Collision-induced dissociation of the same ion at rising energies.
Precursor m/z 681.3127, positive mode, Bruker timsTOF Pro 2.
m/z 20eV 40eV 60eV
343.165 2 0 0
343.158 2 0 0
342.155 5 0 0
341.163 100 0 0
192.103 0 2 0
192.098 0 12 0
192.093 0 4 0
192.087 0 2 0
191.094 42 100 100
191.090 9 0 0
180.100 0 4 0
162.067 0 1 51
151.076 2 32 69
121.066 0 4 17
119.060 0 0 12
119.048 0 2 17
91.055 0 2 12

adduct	[2M+H]+
fragments	191.094 C9H11N4O+; 162.067 C8H8N3O+; 151.076 C9H11O2+; 121.066 C8H9O+; 119.048 C8H7O+; 91.055 C7H7+
formula	C18H20N4O3
smiles	COc1ccccc1C(CO)NCc1nc(-c2cc(C)ccn2)no1
